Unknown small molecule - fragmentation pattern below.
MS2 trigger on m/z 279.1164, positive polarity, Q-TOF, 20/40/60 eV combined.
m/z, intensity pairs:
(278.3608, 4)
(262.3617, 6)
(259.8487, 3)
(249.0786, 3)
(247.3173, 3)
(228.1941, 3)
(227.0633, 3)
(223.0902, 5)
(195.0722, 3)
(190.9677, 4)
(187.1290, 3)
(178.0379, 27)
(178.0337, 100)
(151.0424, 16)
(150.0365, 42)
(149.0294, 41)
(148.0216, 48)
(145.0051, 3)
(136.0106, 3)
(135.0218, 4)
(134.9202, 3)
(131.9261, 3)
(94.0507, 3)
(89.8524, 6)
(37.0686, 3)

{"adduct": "[M+H]+", "neutral_mass": "278.1089", "precursor_ion": "C14H19N2O2S+", "fragments": "227.0633 C13H11N2S+; 223.0902 C11H15N2OS+; 178.0337 C9H8NOS+; 150.0365 C8H8NS+; 149.0294 C8H7NS+; 148.0216 C8H6NS+", "formula": "C14H18N2O2S", "rdbe": "7", "groups": "alcohol, secondary amine, benzene ring, thiazole", "smiles": "Cn1c(=O)sc2cc(CNC3(CO)CCC3)ccc21"}
